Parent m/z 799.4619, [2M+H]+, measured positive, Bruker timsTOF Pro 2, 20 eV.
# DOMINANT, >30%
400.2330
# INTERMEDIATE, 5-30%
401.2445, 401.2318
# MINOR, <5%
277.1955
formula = C21H29N5O3
smiles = C(Cc1c(C)nc2cc(O)nn2c1C)C(=O)N1CCCC(N2CCCCC2=O)C1
name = 1'-(3-{2-hydroxy-5,7-dimethylpyrazolo[1,5-a]pyrimidin-6-yl}propanoyl)-[1,3'-bipiperidin]-2-one
